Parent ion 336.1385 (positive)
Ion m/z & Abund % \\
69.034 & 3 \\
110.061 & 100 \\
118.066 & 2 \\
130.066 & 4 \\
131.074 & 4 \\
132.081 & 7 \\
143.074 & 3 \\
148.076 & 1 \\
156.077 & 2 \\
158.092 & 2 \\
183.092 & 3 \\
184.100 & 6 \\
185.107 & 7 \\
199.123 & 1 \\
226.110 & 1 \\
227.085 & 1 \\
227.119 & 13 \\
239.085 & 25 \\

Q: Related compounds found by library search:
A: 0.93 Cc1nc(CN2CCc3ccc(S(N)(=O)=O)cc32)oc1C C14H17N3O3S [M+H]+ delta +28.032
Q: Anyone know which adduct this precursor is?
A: [M+H]+
Q: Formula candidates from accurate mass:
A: C8H23ClFN7O2S (+1.7 ppm), C16H21N3O3S (+2.6 ppm), C13H23Cl2N5O (+9.7 ppm); 59 CHNOPSFCl formulas within 10 ppm
Q: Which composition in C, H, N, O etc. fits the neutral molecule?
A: C16H21N3O3S
Q: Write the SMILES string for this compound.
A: c1(C)nc(CN2CCc3ccc(S(=O)(=O)NCC)cc32)oc1C
Q: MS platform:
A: Bruker timsTOF Pro 2
Q: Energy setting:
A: 40 eV
Q: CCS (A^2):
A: 175.0
